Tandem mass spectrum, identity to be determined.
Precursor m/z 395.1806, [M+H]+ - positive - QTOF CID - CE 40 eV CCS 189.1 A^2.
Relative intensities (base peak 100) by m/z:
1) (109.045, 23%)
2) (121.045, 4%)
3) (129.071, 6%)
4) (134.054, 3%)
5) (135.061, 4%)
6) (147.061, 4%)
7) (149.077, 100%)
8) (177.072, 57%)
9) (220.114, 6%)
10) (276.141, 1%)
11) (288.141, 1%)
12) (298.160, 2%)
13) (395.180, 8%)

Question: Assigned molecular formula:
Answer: C20H27FN2O3S
Question: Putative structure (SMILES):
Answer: c1cccc(F)c1CC1(C(=O)N2CCOC3(CCS(=O)(=NC)CC3)C2)CC1
